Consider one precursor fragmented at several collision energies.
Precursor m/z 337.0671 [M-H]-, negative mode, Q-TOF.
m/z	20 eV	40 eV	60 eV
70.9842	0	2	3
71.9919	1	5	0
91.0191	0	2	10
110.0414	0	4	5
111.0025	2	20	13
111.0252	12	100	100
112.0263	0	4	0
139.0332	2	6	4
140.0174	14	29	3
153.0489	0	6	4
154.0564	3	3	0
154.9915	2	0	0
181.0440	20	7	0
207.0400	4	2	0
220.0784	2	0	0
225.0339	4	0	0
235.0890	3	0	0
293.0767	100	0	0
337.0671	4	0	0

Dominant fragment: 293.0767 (C14H14FN2O2S-) at low energy, 111.0252 (C6H4FO-) at high energy.
formula: C15H15FN2O4S
smiles: c1(OC(C)(C)C(=O)NCc2nc(C(=O)O)cs2)ccc(F)cc1
name: 2-{[2-(4-fluorophenoxy)-2-methylpropanamido]methyl}-1,3-thiazole-4-carboxylic acid
